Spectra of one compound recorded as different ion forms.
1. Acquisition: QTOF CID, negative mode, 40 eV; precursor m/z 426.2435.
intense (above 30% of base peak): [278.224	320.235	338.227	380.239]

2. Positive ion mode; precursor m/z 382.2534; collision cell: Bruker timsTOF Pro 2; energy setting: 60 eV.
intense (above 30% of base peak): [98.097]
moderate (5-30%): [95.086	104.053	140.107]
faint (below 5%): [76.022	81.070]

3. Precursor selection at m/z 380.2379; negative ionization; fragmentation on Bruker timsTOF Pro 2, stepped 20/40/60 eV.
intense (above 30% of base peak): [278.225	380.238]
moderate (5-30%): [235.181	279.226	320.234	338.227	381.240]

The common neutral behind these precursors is 381.2453 from 426.2435 as [M+HCOO]-; 381.2461 from 382.2534 as [M+H]+; 381.2452 from 380.2379 as [M-H]-.
Formula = C20H35N3O2S
Fragments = from the [M+HCOO]- precursor, 380.239 C20H34N3O2S-, 338.227 C18H32N3OS-, 320.235 C18H30N3O2-, 278.224 C16H28N3O-
Smiles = CC(=O)NC1(C(=O)NCC2(N3CCSCC3)CCCCC2)CCCCC1
